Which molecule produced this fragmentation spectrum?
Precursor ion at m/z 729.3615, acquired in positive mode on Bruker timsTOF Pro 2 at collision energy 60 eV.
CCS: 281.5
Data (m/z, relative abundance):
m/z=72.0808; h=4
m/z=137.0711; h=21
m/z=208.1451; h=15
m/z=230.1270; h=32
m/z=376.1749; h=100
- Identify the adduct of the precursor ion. [2M+Na]+
- State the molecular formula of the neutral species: C19H23N5O2
- Resolved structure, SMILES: c1c(-c2nc(C(C)(CC)NC(=O)c3ccccc3)no2)n[nH]c1C(C)C
